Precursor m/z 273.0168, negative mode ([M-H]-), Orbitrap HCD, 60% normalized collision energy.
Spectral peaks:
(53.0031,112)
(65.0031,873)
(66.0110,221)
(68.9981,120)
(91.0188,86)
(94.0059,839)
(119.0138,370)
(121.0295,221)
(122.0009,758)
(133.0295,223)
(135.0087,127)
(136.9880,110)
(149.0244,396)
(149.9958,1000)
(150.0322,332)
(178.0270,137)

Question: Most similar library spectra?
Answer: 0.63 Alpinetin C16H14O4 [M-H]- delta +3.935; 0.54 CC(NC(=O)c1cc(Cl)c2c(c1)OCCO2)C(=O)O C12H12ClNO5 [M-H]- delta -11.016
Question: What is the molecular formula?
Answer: C11H11ClO6
Question: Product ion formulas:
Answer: 149.9958 C7H2O4-, 149.0244 C8H5O3-, 122.0009 C6H2O3-, 119.0138 C7H3O2-, 65.0031 C4HO-
Question: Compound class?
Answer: Benzenoids > Benzene and substituted derivatives > Benzoic acids and derivatives
Question: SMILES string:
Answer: COc1c(O)c(Cl)c2c(c1O)C(=O)OC(C)C2O
